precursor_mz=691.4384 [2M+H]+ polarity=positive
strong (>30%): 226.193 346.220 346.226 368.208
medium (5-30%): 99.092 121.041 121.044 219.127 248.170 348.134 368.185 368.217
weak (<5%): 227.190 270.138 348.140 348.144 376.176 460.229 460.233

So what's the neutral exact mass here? 345.2165. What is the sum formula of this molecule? C18H27N5O2. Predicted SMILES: CC1CCCCN1C(=O)CN1CCN(C(=O)Nc2cccnc2)CC1. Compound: 4-[2-(2-methylpiperidin-1-yl)-2-oxoethyl]-N-(pyridin-3-yl)piperazine-1-carboxamide. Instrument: Bruker timsTOF Pro 2. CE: stepped 20/40/60 eV. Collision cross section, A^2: 260.5.
